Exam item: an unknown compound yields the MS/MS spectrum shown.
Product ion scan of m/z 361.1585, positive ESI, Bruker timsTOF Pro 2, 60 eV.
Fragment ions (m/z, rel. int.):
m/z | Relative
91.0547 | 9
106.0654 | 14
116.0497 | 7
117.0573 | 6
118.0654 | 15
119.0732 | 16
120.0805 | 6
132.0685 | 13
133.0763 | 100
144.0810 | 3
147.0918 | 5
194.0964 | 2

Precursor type [M+H]+; M(neutral) = 361.1585 - 1.0073 = 360.1512 Da.
How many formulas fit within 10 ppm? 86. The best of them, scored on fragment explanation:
C17H18F2N6O +0.6 ppm, 100%
C12H24N8OS2 -0.6 ppm, 100%
C19H24N2O3S +1.3 ppm, 100%
C19H22ClFN4 -1.3 ppm, 100%
C20H17FN6 +3.8 ppm, 100%
Fragments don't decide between C19H24N2O3S and C20H17FN6 here. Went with C19H24N2O3S (+1.3 ppm, RDBE 9).
Assigned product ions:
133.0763 C8H9N2+, loss of C11H16O3S
132.0685 C8H8N2+, loss of C11H17O3S
119.0732 C8H9N+, loss of C11H16NO3S
118.0654 C8H8N+, loss of C11H17NO3S
116.0497 C8H6N+, loss of C11H19NO3S
106.0654 C7H8N+, loss of C12H17NO3S
91.0547 C7H7+, loss of C12H18N2O3S; benzyl/tropylium
Fragment-to-structure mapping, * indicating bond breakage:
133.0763 *Nc1cccc2c1CN(*)C2
132.0685 *Nc1cccc2c1CN(*)C2
119.0732 *c1cccc2c1CN(*)C2
118.0654 *c1cccc2c1CN(*)C2
The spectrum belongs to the C19H24N2O3S compound CCCN1Cc2cccc(NS(=O)(=O)c3cccc(COC)c3)c2C1.
